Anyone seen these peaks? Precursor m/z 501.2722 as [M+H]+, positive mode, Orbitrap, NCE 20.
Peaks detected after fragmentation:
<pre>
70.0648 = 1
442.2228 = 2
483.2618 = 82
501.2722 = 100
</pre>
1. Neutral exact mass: 500.2648
2. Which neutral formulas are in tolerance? C27H32N8O2 (+0.2 ppm), C27H40N4OS2 (+1.1 ppm), C25H42FN2O3PS (+2.3 ppm); 92 CHNOPSFCl formulas within 5 ppm
3. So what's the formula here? C27H32N8O2
4. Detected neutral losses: H2O (water) to 483.2618
5. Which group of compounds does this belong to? Piperazines
6. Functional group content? alcohol; tertiary amine; aniline nitrogen; benzene ring; pyridine; piperazine; pyrazole
7. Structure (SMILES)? O=c1c2cnc(Nc3ccc(N4CCN(C)CC4)cc3)nc2n(-c2cccc(C(C)(C)O)n2)n1CC=C
